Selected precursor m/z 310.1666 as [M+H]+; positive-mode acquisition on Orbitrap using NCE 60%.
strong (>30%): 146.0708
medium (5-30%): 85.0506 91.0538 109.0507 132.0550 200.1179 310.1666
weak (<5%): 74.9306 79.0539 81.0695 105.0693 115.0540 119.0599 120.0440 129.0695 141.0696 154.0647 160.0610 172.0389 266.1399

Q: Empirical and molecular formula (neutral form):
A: C17H19N5O
Q: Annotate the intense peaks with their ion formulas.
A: 200.1179 C12H14N3+; 146.0708 C8H8N3+; 132.0550 C7H6N3+
Q: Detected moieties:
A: nitrile, pyridine, piperidine, pyrimidine
Q: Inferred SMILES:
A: Cc1cnc(OCC2CCCN(c3ccc(C#N)cn3)C2)nc1
